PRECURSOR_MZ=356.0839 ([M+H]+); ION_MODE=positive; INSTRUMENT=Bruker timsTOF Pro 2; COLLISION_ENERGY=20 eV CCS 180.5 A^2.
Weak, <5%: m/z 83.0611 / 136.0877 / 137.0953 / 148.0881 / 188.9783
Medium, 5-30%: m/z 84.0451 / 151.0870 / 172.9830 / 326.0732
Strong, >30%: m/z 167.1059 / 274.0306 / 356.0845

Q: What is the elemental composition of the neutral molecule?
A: C15H18ClN3O3S
Q: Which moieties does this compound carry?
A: sulfonamide, benzene ring, pyrazole, aryl chloride
Q: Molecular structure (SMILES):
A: Cc1ccc(Cl)cc1S(=O)(=O)NC1CCOC1c1cnn(C)c1
